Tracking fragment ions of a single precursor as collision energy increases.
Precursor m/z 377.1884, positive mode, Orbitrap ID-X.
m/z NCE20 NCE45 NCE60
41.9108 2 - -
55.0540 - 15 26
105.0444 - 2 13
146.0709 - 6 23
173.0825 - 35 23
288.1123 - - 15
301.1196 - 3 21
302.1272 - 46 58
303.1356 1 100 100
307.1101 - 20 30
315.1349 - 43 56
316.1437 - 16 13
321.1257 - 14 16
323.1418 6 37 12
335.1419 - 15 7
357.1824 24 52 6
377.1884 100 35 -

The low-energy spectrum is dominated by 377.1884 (C21H22FN6+), the high-energy spectrum by 303.1356 (C17H15N6+).
Question: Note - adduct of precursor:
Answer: [M+H]+
Question: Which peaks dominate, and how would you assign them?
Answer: 357.1824 C21H21N6+, 335.1419 C18H16FN6+, 323.1418 C17H16FN6+, 321.1257 C17H14FN6+, 316.1437 C18H16N6+, 315.1349 C18H15N6+, 307.1101 C16H12FN6+, 303.1356 C17H15N6+
Question: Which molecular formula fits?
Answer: C21H21FN6
Question: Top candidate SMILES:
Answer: Cc1c(F)c(Nc2ccc(-c3cn(C)cn3)cn2)cc2c1ncn2CC1CC1
